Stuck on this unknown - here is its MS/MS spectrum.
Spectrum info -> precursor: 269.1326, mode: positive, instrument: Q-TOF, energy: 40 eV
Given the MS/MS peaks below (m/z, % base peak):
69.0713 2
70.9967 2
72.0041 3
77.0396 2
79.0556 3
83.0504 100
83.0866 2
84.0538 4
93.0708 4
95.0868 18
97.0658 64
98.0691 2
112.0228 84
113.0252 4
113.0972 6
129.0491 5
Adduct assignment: [M+H]+
Anyone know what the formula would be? C13H20N2O2S
Deduced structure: Cc1csc(CNC(=O)C(C)C2CCOCC2)n1
Common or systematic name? N-[(4-methyl-1,3-thiazol-2-yl)methyl]-2-(oxan-4-yl)propanamide
